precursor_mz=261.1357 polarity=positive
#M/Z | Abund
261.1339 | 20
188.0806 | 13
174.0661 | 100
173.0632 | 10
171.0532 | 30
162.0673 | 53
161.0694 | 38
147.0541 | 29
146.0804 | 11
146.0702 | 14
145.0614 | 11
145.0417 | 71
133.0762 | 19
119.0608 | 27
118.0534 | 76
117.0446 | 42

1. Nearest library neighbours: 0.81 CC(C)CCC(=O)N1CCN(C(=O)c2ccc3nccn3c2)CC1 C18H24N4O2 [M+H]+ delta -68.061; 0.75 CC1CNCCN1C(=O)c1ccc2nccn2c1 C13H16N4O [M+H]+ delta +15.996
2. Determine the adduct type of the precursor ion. [M+H]+
3. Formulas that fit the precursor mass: C10H17FN4O3 (-0.2 ppm), C13H16N4O2 (+4.2 ppm), C10H20ClF3N2 (+6.6 ppm), C8H14F2N8 (-9.7 ppm); 13 CHNOPSFCl formulas within 10 ppm
4. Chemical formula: C13H16N4O2
5. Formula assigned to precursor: C13H17N4O2+
6. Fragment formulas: 174.0661 C9H8N3O+, 162.0673 C8H8N3O+, 118.0534 C7H6N2+
7. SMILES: O=C(NCC1CNCCO1)c1ccc2nccn2c1
8. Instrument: Bruker timsTOF Pro 2
9. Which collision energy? 40 eV
10. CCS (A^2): 167.0
